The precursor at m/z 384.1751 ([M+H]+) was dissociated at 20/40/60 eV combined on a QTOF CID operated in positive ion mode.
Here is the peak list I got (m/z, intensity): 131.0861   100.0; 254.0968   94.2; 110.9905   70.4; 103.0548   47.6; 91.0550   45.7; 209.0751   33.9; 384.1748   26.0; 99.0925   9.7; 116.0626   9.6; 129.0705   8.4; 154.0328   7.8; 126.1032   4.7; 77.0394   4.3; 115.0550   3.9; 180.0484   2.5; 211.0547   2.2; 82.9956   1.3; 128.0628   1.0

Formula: C21H25N3O2S
Smiles: O=C(CN1CCN(C(=O)c2cccs2)CC1)NC1(c2ccccc2)CCC1
Name: N-(1-phenylcyclobutyl)-2-[4-(thiophene-2-carbonyl)piperazin-1-yl]acetamide
